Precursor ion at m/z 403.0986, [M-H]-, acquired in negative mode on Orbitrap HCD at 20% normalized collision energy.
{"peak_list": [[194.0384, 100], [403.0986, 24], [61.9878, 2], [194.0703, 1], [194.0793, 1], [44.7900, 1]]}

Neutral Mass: 404.1074
Formula: C19H21ClN4O2S
Groups: amide; thioether; benzene ring; aryl chloride
Smiles: O=C(CCCSc1ccc(NC(=O)C2CC2)nn1)NCc1ccccc1Cl
